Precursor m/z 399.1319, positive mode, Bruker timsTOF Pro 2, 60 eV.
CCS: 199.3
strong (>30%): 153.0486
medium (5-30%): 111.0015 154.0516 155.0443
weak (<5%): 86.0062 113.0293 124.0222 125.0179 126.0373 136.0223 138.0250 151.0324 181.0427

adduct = [M+H]+
formula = C20H22N4OS2
smiles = Cc1ccc(Cc2sc(NC(=O)C3CCCN3c3nccs3)nc2C)cc1
